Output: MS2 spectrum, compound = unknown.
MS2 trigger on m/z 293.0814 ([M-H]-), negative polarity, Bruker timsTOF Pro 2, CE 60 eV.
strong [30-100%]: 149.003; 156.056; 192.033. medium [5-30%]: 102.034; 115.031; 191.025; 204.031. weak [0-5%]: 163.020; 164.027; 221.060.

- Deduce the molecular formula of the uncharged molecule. C13H15ClN4O2
- Detected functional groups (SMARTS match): amide, methoxy, benzene ring, aryl chloride
- Which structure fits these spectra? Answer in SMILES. COCC(=O)NCCc1nc(-c2ccc(Cl)cc2)n[nH]1
- State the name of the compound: N-{2-[3-(4-chlorophenyl)-1H-1,2,4-triazol-5-yl]ethyl}-2-methoxyacetamide
